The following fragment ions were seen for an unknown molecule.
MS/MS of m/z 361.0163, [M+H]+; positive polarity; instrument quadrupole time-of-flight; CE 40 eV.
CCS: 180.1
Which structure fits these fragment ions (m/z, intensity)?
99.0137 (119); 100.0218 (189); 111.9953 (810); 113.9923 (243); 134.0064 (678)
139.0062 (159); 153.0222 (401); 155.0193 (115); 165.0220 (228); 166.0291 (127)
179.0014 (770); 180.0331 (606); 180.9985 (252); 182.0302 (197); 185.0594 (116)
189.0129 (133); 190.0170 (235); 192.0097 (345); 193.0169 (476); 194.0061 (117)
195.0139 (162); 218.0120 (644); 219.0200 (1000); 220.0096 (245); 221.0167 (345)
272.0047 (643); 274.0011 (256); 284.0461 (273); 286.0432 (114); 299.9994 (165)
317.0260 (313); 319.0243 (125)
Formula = C15H9ClN4O3S
Rdbe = 13
Groups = pyridine; thiophene; pyrimidine; aryl chloride
Smiles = O=c1oc(-c2cccs2)nn1Cc1cc(=O)n2cc(Cl)ccc2n1
Name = 3-({7-chloro-4-oxo-4H-pyrido[1,2-a]pyrimidin-2-yl}methyl)-5-(thiophen-2-yl)-2,3-dihydro-1,3,4-oxadiazol-2-one
